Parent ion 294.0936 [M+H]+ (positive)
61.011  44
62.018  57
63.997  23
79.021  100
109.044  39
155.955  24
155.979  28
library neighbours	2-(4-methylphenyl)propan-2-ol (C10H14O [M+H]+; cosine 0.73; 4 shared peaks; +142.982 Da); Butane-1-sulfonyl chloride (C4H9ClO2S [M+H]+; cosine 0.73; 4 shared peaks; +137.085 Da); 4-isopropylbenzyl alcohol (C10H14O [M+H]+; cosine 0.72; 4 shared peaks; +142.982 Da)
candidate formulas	C15H13F2NO3 (-0.1 ppm), C6H15F3N5O3P (-0.5 ppm), C10H14ClF2N5O (+2.8 ppm), C9H19Cl2F2N3O (-3.4 ppm); 23 CHNOPSFCl formulas within 5 ppm
formula	C15H13F2NO3
instrument	Orbitrap ID-X
collision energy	60% (normalized)
